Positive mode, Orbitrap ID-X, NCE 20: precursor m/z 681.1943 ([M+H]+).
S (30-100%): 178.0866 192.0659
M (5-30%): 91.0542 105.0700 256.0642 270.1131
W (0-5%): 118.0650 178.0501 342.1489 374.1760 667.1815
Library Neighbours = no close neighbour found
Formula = C34H36N2O9S2
Fragments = 270.1131 C16H16NO3+, 256.0642 C11H14NO4S+, 178.0866 C10H12NO2+, 105.0700 C8H9+, 91.0542 C7H7+
Name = PTP1B-IN-2
Smiles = COC(=O)CN(c1ccc(CN(c2ccc(OCc3ccc(C)cc3)c(C(=O)OC)c2)S(=O)(=O)Cc2ccccc2)cc1)S(C)(=O)=O
